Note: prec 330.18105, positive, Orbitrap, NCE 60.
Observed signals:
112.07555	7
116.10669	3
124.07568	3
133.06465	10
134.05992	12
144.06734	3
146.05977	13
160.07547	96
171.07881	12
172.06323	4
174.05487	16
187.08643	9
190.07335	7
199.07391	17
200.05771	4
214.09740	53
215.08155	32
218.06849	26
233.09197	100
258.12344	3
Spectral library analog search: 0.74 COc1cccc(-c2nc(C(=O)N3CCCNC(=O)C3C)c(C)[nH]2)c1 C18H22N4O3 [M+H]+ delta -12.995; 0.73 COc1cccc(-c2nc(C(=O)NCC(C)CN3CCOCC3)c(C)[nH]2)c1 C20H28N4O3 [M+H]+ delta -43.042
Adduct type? [M+H]+
Exact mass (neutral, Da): 329.1739
Formula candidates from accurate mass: C18H23N3O3 (-0.5 ppm), C10H25ClFN7O2 (-1.4 ppm), C12H24N7O2P (+2.6 ppm), C15H24FN3O4 (-4.0 ppm), C11H20FN9O2 (+4.2 ppm); 17 CHNOPSFCl formulas within 5 ppm
Q: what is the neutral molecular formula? C18H23N3O3
Peak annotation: 215.08155 C12H11N2O2+; 214.09740 C12H12N3O+; 199.07391 C11H9N3O+
What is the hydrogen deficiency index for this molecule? 9
Annotated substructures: amide, methoxy, benzene ring, morpholine, imidazole
2D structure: COc1cccc(-c2nc(C(=O)N3CCOCC3(C)C)c(C)[nH]2)c1
Any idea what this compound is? 4-[2-(3-methoxyphenyl)-5-methyl-1H-imidazole-4-carbonyl]-3,3-dimethylmorpholine
